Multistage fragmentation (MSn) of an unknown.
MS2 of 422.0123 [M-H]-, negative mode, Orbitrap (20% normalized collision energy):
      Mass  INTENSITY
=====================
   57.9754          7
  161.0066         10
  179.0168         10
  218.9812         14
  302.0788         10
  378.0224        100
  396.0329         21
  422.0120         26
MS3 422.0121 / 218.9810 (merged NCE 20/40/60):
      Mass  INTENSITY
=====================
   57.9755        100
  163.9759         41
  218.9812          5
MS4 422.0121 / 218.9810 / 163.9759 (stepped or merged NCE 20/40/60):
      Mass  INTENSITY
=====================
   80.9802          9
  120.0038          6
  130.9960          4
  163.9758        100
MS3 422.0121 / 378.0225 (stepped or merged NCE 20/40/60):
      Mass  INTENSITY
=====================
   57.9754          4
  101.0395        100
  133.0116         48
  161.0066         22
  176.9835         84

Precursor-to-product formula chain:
C19H11F3NO3S2-, minus CO2 gives C18H11F3NOS2-
1. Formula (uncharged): C19H12F3NO3S2
2. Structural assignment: O=C(O)c1ccc(C=C2SC(=S)N(Cc3cccc(C(F)(F)F)c3)C2=O)cc1
3. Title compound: CY-09
